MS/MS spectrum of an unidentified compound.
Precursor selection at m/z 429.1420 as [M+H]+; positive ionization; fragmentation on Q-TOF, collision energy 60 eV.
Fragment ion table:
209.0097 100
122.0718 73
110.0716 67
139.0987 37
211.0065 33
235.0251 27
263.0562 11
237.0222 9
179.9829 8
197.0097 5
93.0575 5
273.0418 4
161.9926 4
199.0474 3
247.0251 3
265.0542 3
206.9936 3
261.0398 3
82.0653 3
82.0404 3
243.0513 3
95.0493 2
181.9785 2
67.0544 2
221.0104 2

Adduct [M+H]+ -> M = 429.1420 - 1.0073 = 428.1347 Da
Mass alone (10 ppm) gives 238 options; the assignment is C18H20ClF3N6O, error +1.9 ppm, RDBE 10.
Fragment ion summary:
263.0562 C11H11ClF3N2+, loss of C7H10N4O
235.0251 C9H7ClF3N2+, loss of C9H14N4O
209.0097 C7H5ClF3N2+, loss of C11H16N4O
197.0097 C6H5ClF3N2+, loss of C12H16N4O
179.9829 C6H2ClF3N+, loss of C12H19N5O
122.0718 C6H8N3+, loss of C12H13ClF3N3O
110.0716 C5H8N3+, loss of C13H13ClF3N3O
Structural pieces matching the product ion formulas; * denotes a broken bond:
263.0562 *C1CCN(c2ncc(C(F)(F)F)cc2Cl)CC1
197.0097 *N(*)c1ncc(C(F)(F)F)cc1Cl
179.9829 *c1ncc(C(F)(F)F)cc1Cl
122.0718 *Cc1nnc2n1CCC2
Formula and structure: C18H20ClF3N6O; O=C(NCc1nnc2n1CCC2)C1CCN(c2ncc(C(F)(F)F)cc2Cl)CC1
